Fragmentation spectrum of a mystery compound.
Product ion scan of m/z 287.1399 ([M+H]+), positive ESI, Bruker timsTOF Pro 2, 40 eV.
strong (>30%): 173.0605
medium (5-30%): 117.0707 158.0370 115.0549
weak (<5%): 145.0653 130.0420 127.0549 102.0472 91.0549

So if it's [M+H]+, the molecule itself is 287.1399 - 1.0073 = 286.1326 Da.
At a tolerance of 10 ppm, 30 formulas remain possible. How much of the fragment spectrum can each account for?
C7H20FN6O3P +2.7 ppm, 90%
C16H18N2O3 +3.1 ppm, 100%
C10H19N6O2P +6.7 ppm, 93%
C9H15FN8O2 +8.5 ppm, 100%
Tied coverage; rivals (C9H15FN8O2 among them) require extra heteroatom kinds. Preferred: C16H18N2O3, +3.1 ppm, RDBE 9.
Annotated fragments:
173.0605 C11H9O2+, loss of C5H10N2O
158.0370 C10H6O2+, loss of C6H13N2O
145.0653 C10H9O+, loss of C6H10N2O2
130.0420 C9H6O+, loss of C7H13N2O2
117.0707 C9H9+, loss of C7H10N2O3
115.0549 C9H7+, loss of C7H12N2O3
Substructures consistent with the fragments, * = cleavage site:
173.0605 *C(=O)c1c(CC)oc2ccccc12
158.0370 *Cc1oc2ccccc2c1C(*)=O
145.0653 *c1c(CC)oc2ccccc12
130.0420 *Cc1oc2ccccc2c1*
In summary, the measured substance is c12ccccc1oc(CC)c2C(=O)N1CC(C)(C(N)=O)C1, of composition C16H18N2O3.
